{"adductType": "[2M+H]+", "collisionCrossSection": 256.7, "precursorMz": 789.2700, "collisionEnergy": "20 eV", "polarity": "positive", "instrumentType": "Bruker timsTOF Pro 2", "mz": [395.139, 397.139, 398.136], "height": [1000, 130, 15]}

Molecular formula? C17H22N4O5S
